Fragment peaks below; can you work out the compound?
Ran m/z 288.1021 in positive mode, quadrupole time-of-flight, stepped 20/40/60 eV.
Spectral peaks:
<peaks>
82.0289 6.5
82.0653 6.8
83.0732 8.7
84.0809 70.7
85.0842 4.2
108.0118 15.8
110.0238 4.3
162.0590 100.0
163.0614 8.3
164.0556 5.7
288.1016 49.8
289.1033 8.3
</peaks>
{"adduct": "[M+H]+", "formula": "C11H17N3O4S", "groups": "amide; sulfonamide; piperidine", "smiles": "Cc1cc(C(=O)NC2CCCN(S(C)(=O)=O)C2)on1"}
